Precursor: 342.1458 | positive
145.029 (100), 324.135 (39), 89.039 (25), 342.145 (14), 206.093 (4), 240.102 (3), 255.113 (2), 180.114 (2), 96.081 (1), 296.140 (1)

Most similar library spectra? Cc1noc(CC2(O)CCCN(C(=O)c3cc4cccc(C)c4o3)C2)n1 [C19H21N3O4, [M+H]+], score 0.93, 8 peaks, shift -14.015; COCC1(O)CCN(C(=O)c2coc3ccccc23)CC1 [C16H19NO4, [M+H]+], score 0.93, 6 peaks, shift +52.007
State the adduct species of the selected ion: [M+H]+
Which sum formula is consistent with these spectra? C18H19N3O4
Structure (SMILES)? Cc1noc(CC2(O)CCCN(C(=O)c3cc4ccccc4o3)C2)n1
Which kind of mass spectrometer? Bruker timsTOF Pro 2
Which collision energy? 20/40/60 eV combined
CCS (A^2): 179.6
